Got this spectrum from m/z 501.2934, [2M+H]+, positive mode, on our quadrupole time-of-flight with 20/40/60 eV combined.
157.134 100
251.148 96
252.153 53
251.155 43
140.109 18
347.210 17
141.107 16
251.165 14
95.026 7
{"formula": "C12H18N4O2", "fragments": "157.134 C8H17N2O+, 140.109 C8H14NO+, 95.026 C4H3N2O+", "smiles": "CC(=O)N1CCC(CNC(=O)c2cn[nH]c2)CC1"}
